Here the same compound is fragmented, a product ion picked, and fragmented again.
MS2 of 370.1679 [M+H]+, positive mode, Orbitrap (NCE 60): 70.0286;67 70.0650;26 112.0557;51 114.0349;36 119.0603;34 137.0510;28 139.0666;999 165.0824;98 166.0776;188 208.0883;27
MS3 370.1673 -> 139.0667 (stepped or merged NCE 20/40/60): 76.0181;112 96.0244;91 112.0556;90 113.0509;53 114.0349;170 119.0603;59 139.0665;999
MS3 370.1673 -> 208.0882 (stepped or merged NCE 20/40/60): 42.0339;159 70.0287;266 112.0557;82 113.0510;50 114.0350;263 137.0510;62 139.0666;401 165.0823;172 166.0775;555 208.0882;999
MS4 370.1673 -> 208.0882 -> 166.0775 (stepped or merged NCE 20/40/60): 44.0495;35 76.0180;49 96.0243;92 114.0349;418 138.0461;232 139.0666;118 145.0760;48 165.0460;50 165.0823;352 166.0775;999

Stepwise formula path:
C19H21FN5O2+ -(C12H13N3O2)-> C7H8FN2+
C19H21FN5O2+ -(C9H10N2O)-> C10H11FN3O+ -(C2H2O)-> C8H9FN3+
formula	C19H20FN5O2
smiles	O=C1NCCc2ccc(NC(=O)N3CCN(c4ncccc4F)CC3)cc21
